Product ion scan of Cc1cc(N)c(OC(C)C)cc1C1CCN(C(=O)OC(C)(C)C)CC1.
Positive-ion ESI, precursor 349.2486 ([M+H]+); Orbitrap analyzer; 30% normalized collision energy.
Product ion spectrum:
[
> 84.0807: 0.58 [C5H10N+]
> 124.0756: 1.00 [C7H10NO+]
> 128.0705: 0.26 [C6H10NO2+]
> 136.0757: 0.03 [C8H10NO+]
> 166.1227: 0.22 [C10H16NO+]
> 207.1493: 0.29 [C12H19N2O+]
> 233.1284: 0.04 [C13H17N2O2+]
> 249.1963: 0.07 [C15H25N2O+]
> 250.1313: 0.03 [C13H18N2O3+]
> 251.1389: 0.54 [C13H19N2O3+]
> 293.1862: 0.18 [C16H25N2O3+]
]
